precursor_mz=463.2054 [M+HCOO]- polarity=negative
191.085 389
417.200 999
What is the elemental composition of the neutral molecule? C18H34N4O3S2
Precursor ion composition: C19H35N4O5S2-
Label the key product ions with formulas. 417.200 C18H33N4O3S2-; 191.085 C7H15N2O2S-
Annotated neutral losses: CH2O2 (formic acid from the adduct) to 417.200
Structure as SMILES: C1CSCCN1C1(CNC(=O)N2CCCCC2CNS(C)(=O)=O)CCCC1
Instrument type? Orbitrap ID-X
CE: 15% (normalized)
